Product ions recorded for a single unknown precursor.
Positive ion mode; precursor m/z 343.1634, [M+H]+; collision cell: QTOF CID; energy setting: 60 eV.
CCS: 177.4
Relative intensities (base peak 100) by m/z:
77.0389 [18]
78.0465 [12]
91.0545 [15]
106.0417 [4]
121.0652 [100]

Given [M+H]+, one obtains M = 343.1634 - 1.0073 = 342.1561 Da.
Elemental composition C17H21F3N2O2 (+1.8 ppm, RDBE 7), picked from 55 formulas within 10 ppm.
Major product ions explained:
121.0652 C8H9O+, loss of C9H13F3N2O; methoxybenzyl
106.0417 C7H6O+, loss of C10H16F3N2O
91.0545 C7H7+, loss of C10H15F3N2O2; benzyl/tropylium
78.0465 C6H6+, loss of C11H16F3N2O2
77.0389 C6H5+, loss of C11H17F3N2O2; phenyl
Bond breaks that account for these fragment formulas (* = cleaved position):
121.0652 *Cc1ccc(OC)cc1
106.0417 *c1ccc(OC)cc1
91.0545 *Cc1ccc(*)cc1
78.0465 *c1ccc(*)cc1
Taken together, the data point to (3S,4S)-N-cyclopropyl-N-[(4-methoxyphenyl)methyl]-4-(trifluoromethyl)pyrrolidine-3-carboxamide (C17H21F3N2O2; COc1ccc(CN(C(=O)C2CNCC2C(F)(F)F)C2CC2)cc1).
